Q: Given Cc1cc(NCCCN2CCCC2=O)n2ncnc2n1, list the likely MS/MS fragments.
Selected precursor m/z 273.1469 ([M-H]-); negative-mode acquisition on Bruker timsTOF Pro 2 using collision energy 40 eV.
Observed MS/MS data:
84.0471 416
92.0238 139
106.0430 148
120.0474 132
147.0546 949
148.0609 999 C6H6N5-
148.0662 169
273.1432 298 C13H17N6O-
